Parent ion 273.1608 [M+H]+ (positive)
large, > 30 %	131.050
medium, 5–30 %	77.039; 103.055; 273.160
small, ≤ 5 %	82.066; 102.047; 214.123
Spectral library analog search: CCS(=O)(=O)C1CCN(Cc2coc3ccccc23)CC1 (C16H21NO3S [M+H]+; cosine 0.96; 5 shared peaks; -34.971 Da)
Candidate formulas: C14H25O3P (-2.2 ppm), C15H25ClO2 (-2.9 ppm), C7H22FN6O2P (+3.4 ppm), C16H20N2O2 (+3.8 ppm); 15 CHNOPSFCl formulas within 10 ppm
Assigned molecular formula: C16H20N2O2
Determine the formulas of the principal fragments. 131.050 C9H7O+, 103.055 C8H7+, 77.039 C6H5+
Substructure-indicative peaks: 77.039 = phenyl
Which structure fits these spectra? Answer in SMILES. CC(=O)NC1CCN(Cc2coc3ccccc23)CC1
Which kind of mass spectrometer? Bruker timsTOF Pro 2
Energy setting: 20/40/60 eV combined
